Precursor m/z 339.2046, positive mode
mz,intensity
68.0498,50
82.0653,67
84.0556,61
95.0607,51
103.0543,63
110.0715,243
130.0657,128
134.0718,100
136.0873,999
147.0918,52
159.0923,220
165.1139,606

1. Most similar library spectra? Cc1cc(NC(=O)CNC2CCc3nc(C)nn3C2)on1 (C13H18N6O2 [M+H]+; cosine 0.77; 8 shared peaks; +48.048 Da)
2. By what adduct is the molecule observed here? [M+H]+
3. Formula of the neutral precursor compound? C17H22N8
4. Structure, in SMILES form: Cc1nc2n(n1)CC(NCc1nnnn1-c1c(C)cccc1C)CC2
5. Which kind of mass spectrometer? Bruker timsTOF Pro 2
6. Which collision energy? 40 eV
7. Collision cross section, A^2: 177.4
